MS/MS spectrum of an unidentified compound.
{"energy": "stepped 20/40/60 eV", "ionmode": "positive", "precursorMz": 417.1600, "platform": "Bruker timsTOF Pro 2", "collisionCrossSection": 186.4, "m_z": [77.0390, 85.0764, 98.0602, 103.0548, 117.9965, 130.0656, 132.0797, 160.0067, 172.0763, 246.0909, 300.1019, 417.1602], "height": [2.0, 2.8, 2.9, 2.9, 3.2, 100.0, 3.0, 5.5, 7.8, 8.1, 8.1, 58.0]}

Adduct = [M+H]+
Neutral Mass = 416.1518
Diagnostic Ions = 77.0390 = phenyl
Formula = C20H24N4O4S
Rdbe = 11
Smiles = Cc1noc(C)c1S(=O)(=O)N1CCN(C(=O)CCn2ccc3ccccc32)CC1
